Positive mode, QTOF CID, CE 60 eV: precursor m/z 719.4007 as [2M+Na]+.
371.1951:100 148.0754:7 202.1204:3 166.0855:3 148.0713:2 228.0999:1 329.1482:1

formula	C19H28N2O4
rdbe	7
smiles	CC1CC(C(=O)O)CN(C(=O)NCCc2ccc(OC(C)C)cc2)C1
